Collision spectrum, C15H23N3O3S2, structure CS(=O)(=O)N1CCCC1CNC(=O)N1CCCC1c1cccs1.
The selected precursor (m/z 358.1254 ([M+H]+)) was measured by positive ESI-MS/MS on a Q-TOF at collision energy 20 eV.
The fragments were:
274.1228 = 1.00 C11H20N3O3S+, 180.0482 = 0.79 C9H10NOS+, 179.0854 = 0.76, 70.0659 = 0.64 C4H8N+, 358.1265 = 0.45 C15H24N3O3S2+, 137.0424 = 0.31 C8H9S+, 205.0644 = 0.20 C7H13N2O3S+, 154.0691 = 0.13 C8H12NS+, 162.0585 = 0.09 C6H12NO2S+, 127.0870 = 0.05 C6H11N2O+
